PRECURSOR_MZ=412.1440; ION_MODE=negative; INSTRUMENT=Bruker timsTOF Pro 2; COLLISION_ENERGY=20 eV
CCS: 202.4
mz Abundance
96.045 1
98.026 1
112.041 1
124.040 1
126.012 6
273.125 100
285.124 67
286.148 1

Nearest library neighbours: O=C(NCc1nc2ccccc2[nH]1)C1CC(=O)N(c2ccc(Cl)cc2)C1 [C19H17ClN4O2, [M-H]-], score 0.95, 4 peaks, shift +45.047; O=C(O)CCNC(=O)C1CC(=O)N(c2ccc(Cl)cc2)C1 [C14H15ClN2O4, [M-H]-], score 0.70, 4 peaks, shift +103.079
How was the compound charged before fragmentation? [M-H]-
Chemical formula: C22H24ClN3O3
Fragment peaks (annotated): 285.124 C16H17N2O3-; 273.125 C15H17N2O3-; 126.012 C6H5ClN-
Proposed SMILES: Cc1cc(C)c(NC(=O)CNC(=O)C2CC(=O)N(c3ccccc3Cl)C2)c(C)c1
Name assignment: 2-{[1-(2-chlorophenyl)-5-oxopyrrolidin-3-yl]formamido}-N-(2,4,6-trimethylphenyl)acetamide
